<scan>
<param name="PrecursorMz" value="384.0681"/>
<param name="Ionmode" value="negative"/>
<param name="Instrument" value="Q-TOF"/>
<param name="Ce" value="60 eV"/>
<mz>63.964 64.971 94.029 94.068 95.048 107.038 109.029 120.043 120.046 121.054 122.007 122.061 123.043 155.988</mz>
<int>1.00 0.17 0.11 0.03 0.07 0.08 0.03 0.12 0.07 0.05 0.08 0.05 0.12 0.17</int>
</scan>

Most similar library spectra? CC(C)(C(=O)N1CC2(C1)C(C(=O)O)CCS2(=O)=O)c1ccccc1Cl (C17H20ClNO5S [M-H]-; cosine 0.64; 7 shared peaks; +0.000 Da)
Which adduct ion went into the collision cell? [M-H]-
Chemical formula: C17H20ClNO5S
Parent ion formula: C17H19ClNO5S-
Fragment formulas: 123.043 C7H7O2-; 122.061 C7H8NO-; 121.054 C7H7NO-; 120.046 C7H6NO-; 107.038 C6H5NO-; 94.029 C5H4NO-; 64.971 HO2S-; 63.964 O2S-
Predicted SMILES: CC(C)(C(=O)N1CC2(C1)C(C(=O)O)CCS2(=O)=O)c1cccc(Cl)c1
